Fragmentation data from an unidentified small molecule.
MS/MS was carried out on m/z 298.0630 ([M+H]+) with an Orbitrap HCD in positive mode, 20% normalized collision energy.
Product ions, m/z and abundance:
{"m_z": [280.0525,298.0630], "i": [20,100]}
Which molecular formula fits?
C17H12ClNO2
Structure, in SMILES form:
CC(=O)c1c(-c2ccccc2)c2cc(Cl)ccc2[nH]c1=O
